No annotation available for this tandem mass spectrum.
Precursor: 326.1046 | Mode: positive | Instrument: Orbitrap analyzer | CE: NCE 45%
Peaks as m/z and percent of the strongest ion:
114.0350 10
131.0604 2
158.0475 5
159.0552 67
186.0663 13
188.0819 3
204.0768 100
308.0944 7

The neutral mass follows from [M+H]+ as 326.1046 - 1.0073 = 325.0973 Da.
Tolerance 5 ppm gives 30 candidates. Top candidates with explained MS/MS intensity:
C16H12FN5O2 -0.6 ppm, 100%
C8H14ClF2N9O -1.4 ppm, 99%
C13H13F2N5O3 -4.1 ppm, 100%
The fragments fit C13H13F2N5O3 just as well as C16H12FN5O2, but the true formula is C16H12FN5O2 (-0.6 ppm, RDBE 13).
Annotated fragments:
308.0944 C16H11FN5O+, loss of water (H2O)
186.0663 C10H8N3O+, loss of C6H5FN2O
Which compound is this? Auglurant, C16H12FN5O2, SMILES O(c1cncnc1)c1cc(C)nc(C(=O)Nc2ccc(F)cn2)c1.
